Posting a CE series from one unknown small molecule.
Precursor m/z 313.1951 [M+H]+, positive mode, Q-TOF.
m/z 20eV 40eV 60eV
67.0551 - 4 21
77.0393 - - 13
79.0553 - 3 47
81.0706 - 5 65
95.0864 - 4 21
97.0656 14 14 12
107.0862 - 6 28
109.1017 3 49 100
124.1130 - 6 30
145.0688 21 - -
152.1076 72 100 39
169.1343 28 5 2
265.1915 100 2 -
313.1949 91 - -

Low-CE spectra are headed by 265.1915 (C15H25N2O2+); high-CE spectra are headed by 109.1017 (C8H13+).
Question: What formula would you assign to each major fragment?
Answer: 265.1915 C15H25N2O2+; 169.1343 C9H17N2O+; 152.1076 C9H14NO+; 145.0688 C7H13OS+; 124.1130 C8H14N+; 109.1017 C8H13+; 107.0862 C8H11+; 97.0656 C6H9O+
Question: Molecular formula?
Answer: C16H28N2O2S
Question: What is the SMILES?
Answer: CSC1(CNC(=O)N2CCC3CCCCC32)CCOCC1
